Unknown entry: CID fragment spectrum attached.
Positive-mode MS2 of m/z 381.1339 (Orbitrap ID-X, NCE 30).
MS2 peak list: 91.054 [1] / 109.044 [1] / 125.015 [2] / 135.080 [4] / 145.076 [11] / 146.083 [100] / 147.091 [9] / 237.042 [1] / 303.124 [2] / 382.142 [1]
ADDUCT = [M]+
NEUTRAL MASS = 381.1356
PRECURSOR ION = C20H20ClN5O+
FRAGMENTS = 147.091 C9H11N2+; 146.083 C9H10N2+; 145.076 C9H9N2+
DIAGNOSTIC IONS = 125.015 = chlorobenzyl
FORMULA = C20H20ClN5O
SMILES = CN(C)c1ccc(C=NNC(=O)c2ccn(Cc3ccc(Cl)cc3)n2)cc1
